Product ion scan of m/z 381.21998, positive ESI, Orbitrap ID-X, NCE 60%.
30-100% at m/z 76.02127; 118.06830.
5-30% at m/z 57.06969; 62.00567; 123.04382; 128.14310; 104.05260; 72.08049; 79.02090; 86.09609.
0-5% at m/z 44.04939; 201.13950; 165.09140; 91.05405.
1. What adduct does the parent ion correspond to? [M+H]+
2. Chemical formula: C20H32N2O3S
3. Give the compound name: Carbosulfan
4. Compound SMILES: CCCCN(CCCC)SN(C)C(=O)Oc1cccc2c1OC(C)(C)C2
